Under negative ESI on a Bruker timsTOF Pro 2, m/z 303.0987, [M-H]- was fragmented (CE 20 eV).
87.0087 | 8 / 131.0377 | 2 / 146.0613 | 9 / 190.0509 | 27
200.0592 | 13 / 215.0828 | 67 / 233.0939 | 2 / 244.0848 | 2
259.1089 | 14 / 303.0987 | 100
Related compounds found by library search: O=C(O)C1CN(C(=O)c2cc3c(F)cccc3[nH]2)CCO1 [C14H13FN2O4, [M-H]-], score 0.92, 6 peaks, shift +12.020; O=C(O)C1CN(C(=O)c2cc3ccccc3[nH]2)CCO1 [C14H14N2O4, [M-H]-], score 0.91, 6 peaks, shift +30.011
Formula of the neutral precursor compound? C15H16N2O5
What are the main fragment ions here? 259.1089 C14H15N2O3-, 215.0828 C12H11N2O2-, 200.0592 C11H8N2O2-
Structure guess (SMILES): COc1ccc2[nH]c(C(=O)N3CCOC(C(=O)O)C3)cc2c1
